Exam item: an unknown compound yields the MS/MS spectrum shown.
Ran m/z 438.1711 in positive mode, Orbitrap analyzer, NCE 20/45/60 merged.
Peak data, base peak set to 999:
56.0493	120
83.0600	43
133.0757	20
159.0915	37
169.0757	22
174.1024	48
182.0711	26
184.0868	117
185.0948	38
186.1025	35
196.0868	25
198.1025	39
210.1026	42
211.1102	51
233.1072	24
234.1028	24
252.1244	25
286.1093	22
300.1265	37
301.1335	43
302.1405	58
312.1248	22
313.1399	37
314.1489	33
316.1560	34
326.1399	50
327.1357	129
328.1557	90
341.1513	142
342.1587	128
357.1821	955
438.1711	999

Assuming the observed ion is [M+H]+, M is 438.1711 - 1.0073 = 437.1638 Da.
Entry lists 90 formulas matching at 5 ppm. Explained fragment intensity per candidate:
C21H29ClN3O3P +0.7 ppm, 90%
C21H23N7O2S +1.0 ppm, 100%
C11H32N7O5PS2 -1.3 ppm, 82%
C18H24FN7O3S -1.6 ppm, 100%
C20H27F4NO3S -2.2 ppm, 88%
Candidate C21H23N7O2S preferred (+1.0 ppm, RDBE 14); candidates such as C18H24FN7O3S achieve the same coverage only with more heteroatom kinds.
Here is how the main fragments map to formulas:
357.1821 C21H21N6+, loss of H3NO2S
342.1587 C20H18N6+, loss of CH6NO2S
341.1513 C20H17N6+, loss of CH7NO2S
328.1557 C20H18N5+, loss of CH6N2O2S
326.1399 C20H16N5+, loss of CH8N2O2S
198.1025 C12H12N3+, loss of C9H12N4O2S
185.0948 C11H11N3+, loss of C10H13N4O2S
184.0868 C11H10N3+, loss of C10H14N4O2S
174.1024 C10H12N3+, loss of C11H12N4O2S
Which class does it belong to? Amines
It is Pazopanib, C21H23N7O2S; SMILES string Cc1ccc(Nc2nccc(N(C)c3ccc4c(C)n(C)nc4c3)n2)cc1S(N)(=O)=O.
